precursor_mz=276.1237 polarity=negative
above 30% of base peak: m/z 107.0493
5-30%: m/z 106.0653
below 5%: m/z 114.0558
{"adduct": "[M-H]-", "candidate_formulas": "C15H19NO4 (-1.6 ppm), C9H20N5O3P (+2.2 ppm), C16H20FNS (+3.3 ppm), C8H16F5N5 (-5.8 ppm), C13H18F3NO2 (+7.3 ppm); 16 CHNOPSFCl formulas within 10 ppm", "formula": "C15H19NO4", "precursor_ion": "C15H18NO4-", "smiles": "Cc1ccc(OC(C)C(=O)N2CCC(C(=O)O)C2)cc1", "name": "1-[2-(4-methylphenoxy)propanoyl]pyrrolidine-3-carboxylic acid", "instrument": "Bruker timsTOF Pro 2", "collision_energy": "40 eV", "ccs": "181.2"}
